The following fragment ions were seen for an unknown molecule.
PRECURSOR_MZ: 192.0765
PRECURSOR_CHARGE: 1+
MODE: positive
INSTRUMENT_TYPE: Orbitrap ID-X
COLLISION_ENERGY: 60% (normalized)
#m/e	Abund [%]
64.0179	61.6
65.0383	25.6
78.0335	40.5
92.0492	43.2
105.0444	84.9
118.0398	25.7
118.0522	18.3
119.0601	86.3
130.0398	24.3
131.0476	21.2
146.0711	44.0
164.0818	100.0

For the [M+H]+ case the neutral comes to 192.0765 - 1.0073 = 191.0692 Da.
The 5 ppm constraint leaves C9H9N3O2 alone (-1.3 ppm, RDBE 7).
Annotated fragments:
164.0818 C8H10N3O+, loss of carbon monoxide (CO)
146.0711 C8H8N3+, loss of formic acid (or H2O + CO) (CH2O2)
131.0476 C7H5N3+, loss of C2H5O2
130.0398 C7H4N3+, loss of C2H6O2
118.0398 C6H4N3+, loss of C3H6O2
Structural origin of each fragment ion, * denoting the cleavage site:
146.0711 *c1ccc2c(C)nn(C)c2n1
Structure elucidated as Cc1nn(C)c2nc(C(=O)O)ccc12; its formula is C9H9N3O2.
